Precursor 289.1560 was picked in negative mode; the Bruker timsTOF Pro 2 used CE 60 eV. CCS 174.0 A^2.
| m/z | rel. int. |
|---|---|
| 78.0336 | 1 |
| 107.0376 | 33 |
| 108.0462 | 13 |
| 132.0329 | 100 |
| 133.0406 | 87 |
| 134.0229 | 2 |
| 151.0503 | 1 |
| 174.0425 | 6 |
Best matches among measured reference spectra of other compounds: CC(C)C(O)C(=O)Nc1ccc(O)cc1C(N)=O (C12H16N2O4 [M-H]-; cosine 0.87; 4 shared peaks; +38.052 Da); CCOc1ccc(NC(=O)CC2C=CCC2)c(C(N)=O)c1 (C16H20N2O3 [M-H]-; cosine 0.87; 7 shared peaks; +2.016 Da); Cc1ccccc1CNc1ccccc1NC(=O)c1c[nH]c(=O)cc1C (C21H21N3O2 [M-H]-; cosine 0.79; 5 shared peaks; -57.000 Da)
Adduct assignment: [M-H]-
Enter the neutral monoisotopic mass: 290.1630
Predicted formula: C16H22N2O3
Annotate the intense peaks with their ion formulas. 133.0406 C7H5N2O-; 132.0329 C7H4N2O-; 107.0376 C6H5NO-
Detected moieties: amide, phenol, benzene ring
SMILES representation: CC1CCCCC1CC(=O)Nc1ccc(O)cc1C(N)=O
Name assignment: 5-hydroxy-2-[2-(2-methylcyclohexyl)acetamido]benzamide
